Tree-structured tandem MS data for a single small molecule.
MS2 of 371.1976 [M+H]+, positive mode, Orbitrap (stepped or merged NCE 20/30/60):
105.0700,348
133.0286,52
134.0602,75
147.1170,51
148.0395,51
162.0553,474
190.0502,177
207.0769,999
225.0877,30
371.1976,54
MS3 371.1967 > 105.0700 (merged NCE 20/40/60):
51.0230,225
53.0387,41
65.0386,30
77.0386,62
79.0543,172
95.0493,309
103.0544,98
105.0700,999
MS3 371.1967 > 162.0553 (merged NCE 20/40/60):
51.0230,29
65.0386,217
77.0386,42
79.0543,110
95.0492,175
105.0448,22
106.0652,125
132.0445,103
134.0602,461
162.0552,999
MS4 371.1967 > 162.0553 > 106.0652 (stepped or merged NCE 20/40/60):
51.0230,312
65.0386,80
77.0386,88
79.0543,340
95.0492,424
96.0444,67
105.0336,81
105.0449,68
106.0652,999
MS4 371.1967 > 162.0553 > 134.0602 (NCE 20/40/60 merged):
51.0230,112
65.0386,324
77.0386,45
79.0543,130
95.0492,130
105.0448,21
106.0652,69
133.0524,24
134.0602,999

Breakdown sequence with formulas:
C21H27N2O4+ -(C13H18N2O4)-> C8H9+
C21H27N2O4+ -(C12H19NO2)-> C9H8NO2+ -(C2O2)-> C7H8N+
C21H27N2O4+ -(C12H19NO2)-> C9H8NO2+ -(CO)-> C8H8NO+
Q: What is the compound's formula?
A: C21H26N2O4
Q: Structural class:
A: Benzoxazines / Benzoxazinones
Q: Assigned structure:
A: Cc1ccccc1CC(C)(C)NCC(O)c1ccc(O)c2c1OCC(=O)N2
